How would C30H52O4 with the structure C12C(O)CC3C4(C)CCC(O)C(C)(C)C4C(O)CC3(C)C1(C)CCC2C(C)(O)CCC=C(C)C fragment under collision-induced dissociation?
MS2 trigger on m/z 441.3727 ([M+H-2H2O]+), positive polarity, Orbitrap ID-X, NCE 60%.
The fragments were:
67.054 536 C5H7+
81.070 999 C6H9+
93.070 632 C7H9+
95.085 886 C7H11+
105.070 491 C8H9+
107.085 768 C8H11+
109.101 863 C8H13+
119.085 789 C9H11+
121.101 504 C9H13+
123.117 671 C9H15+
133.101 538 C10H13+
147.117 585 C11H15+
